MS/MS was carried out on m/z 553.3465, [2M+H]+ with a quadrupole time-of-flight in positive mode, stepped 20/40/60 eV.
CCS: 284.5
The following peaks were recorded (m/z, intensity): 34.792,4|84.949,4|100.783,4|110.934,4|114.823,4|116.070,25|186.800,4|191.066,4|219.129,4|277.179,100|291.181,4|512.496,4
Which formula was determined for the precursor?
C26H41N12O2+
Predicted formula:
C13H20N6O
Sum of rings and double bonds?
7
Compound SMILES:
CC(C)Cc1cc(C(=O)NCc2nnc(C)n2C)[nH]n1
